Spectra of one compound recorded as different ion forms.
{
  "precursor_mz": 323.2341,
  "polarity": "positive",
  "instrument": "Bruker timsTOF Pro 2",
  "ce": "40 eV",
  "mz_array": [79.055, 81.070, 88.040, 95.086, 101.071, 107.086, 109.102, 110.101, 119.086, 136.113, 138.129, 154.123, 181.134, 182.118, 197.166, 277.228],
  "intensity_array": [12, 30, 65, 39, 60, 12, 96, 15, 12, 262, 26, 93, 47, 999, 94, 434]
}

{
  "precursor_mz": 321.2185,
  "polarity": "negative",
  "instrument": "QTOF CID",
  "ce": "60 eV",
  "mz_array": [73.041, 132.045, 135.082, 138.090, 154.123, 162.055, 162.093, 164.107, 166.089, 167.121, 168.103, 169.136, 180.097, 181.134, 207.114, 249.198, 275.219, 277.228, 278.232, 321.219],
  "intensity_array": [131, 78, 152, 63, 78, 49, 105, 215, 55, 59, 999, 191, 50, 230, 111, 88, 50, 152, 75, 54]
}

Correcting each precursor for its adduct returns 322.2268 from 323.2341 as [M+H]+; 322.2258 from 321.2185 as [M-H]-.
- Proposed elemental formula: C18H30N2O3
- Assign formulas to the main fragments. from the [M+H]+ precursor, 277.228 C17H29N2O+, 197.166 C11H21N2O+, 182.118 C10H16NO2+, 136.113 C9H14N+, 109.102 C8H13+
- Inferred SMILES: O=C(CN1C(C(=O)O)CC2CCCCC21)NC1CCCCCC1
